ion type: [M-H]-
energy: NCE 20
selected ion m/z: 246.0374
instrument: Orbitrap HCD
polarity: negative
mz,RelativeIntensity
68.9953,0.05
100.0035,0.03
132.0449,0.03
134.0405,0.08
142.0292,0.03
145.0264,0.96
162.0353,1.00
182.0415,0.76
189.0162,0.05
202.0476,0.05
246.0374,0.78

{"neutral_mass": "247.0456", "precursor_ion": "C10H7F3NO3-", "formula": "C10H8F3NO3", "rdbe": "6", "smiles": "O=C(O)CNC(=O)c1ccccc1C(F)(F)F"}
